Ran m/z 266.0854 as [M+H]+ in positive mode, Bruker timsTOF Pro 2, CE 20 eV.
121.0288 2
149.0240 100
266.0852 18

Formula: C13H15NO3S
Precursor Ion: C13H16NO3S+
Smiles: O=C(O)c1cccc(C(=O)N2CCCSCC2)c1
